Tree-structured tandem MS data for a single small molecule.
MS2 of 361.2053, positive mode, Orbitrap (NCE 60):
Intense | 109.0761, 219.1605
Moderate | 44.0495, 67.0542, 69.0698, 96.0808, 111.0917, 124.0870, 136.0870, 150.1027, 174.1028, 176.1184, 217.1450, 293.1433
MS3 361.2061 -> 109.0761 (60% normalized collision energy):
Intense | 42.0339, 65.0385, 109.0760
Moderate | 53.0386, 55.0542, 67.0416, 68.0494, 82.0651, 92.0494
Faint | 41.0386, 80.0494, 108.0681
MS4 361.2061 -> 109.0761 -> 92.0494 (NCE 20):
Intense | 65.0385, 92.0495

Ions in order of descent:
C19H29N4OS+ -(C13H20N2OS)-> C6H9N2+ -(H3N)-> C6H6N+
adduct	[M+H]+
formula	C19H28N4OS
smiles	Cc1ncnc(N2CC3CN(C(=O)CSC4CCCC4)CC3C2)c1C
